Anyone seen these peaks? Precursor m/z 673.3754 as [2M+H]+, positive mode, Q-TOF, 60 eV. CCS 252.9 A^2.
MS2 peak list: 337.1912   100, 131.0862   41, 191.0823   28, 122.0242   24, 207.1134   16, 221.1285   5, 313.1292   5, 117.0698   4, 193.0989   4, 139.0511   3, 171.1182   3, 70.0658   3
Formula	C21H24N2O2
Precursor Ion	C42H49N4O4+
Diagnostic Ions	70.0658 = pyrrolinium (proline/pyrrolidine immonium)
Smiles	O=C(c1cc[nH]c(=O)c1)N1CCCC1CC1CCCc2ccccc21
